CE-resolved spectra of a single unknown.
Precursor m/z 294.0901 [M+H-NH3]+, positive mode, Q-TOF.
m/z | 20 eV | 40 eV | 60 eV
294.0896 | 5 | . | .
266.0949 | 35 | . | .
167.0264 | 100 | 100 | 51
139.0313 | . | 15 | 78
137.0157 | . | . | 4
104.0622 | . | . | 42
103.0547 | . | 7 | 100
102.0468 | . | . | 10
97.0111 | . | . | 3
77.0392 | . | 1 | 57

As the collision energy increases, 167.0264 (C9H8ClO+) gives way to 103.0547 (C8H7+) as the dominant ion.
{"fragments": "266.0949 C14H17ClNO2+, 167.0264 C9H8ClO+, 139.0313 C8H8Cl+, 104.0622 C8H8+, 103.0547 C8H7+, 102.0468 C8H6+, 77.0392 C6H5+", "formula": "C15H19ClN2O3", "smiles": "Cc1cc(Cl)c(C(=O)N2CCOC(C)C2C(N)=O)cc1C"}
